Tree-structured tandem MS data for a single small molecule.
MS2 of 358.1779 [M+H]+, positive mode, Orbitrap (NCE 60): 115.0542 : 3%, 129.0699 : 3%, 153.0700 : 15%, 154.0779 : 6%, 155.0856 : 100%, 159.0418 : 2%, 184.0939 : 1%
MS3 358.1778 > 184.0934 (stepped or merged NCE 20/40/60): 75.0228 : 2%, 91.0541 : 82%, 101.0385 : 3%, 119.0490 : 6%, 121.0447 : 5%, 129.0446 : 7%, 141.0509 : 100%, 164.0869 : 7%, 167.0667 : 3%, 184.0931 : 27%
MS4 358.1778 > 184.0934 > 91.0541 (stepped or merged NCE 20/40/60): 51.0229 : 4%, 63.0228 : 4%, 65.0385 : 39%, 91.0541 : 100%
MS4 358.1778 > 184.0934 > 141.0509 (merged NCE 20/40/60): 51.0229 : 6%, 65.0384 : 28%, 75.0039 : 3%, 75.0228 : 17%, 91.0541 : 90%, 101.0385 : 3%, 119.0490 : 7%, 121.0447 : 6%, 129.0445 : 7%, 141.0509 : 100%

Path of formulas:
C22H23F3N+ -(C12H11F)-> C10H12F2N+ -(C3H5F2N)-> C7H7+
C22H23F3N+ -(C12H11F)-> C10H12F2N+ -(C2H5N)-> C8H7F2+
1. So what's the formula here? C22H22F3N
2. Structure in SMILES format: CC(NCCCc1cccc(C(F)(F)F)c1)c1cccc2ccccc12
3. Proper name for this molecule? Cinacalcet
